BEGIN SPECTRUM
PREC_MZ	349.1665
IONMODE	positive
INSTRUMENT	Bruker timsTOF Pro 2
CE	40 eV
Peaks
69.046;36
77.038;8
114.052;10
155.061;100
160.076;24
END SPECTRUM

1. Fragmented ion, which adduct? [M+H-H2O]+
2. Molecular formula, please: C20H22N4O3
3. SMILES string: COc1cc(C(=O)NC2CC(Cn3cccn3)CC2O)c2ccccc2n1
4. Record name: rac-N-[(1R,2R)-2-hydroxy-4-[(1H-pyrazol-1-yl)methyl]cyclopentyl]-2-methoxyquinoline-4-carboxamide
